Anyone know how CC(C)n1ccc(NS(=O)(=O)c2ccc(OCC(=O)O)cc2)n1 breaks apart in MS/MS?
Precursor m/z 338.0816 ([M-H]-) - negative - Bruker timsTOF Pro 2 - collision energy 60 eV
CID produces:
strong (> 30 %): 92.0274, 93.0351 [C6H5O-], 108.0222. weak (≤ 5 %): 155.9883.
